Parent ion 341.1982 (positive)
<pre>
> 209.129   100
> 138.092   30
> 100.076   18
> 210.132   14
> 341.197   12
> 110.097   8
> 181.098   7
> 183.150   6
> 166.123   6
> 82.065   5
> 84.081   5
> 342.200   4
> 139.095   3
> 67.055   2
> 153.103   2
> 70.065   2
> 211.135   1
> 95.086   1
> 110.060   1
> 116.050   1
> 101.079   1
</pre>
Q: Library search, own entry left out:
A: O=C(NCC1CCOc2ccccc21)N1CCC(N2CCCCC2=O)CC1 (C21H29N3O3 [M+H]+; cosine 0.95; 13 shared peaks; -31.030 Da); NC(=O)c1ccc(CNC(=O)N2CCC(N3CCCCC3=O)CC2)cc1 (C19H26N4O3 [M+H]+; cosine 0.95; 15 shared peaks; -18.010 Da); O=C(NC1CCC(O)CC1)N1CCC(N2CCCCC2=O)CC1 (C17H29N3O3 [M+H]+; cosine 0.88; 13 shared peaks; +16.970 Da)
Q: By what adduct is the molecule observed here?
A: [M+H]+
Q: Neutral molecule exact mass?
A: 340.1899
Q: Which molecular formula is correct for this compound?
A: C19H24N4O2
Q: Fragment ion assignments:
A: 209.129 C11H17N2O2+, 181.098 C9H13N2O2+, 138.092 C8H12NO+, 110.097 C7H12N+, 100.076 C5H10NO+
Q: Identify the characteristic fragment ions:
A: 84.081 = tetrahydropyridinium (piperidine type)
Q: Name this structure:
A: N-[(3-cyanophenyl)methyl]-2-oxo-[1,4'-bipiperidine]-1'-carboxamide
Q: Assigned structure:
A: N#Cc1cccc(CNC(=O)N2CCC(N3CCCCC3=O)CC2)c1
Q: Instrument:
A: Bruker timsTOF Pro 2
Q: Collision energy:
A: 20/40/60 eV combined
Q: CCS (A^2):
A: 178.2
